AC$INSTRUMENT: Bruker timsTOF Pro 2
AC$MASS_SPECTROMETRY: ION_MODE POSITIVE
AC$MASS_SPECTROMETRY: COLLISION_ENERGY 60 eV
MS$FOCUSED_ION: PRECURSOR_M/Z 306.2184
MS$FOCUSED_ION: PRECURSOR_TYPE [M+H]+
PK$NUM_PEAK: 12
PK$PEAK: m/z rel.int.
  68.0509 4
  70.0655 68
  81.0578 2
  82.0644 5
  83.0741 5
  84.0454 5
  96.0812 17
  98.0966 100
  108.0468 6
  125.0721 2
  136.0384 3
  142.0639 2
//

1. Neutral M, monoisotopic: 305.2103
2. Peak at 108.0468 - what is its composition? C6H6NO+
3. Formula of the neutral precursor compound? C17H27N3O2
4. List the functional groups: amide, phenol, tertiary amine, pyridine, piperidine
5. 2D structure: CC(C)CN(C(=O)c1cc(C)nc(O)c1)C1CCN(C)CC1
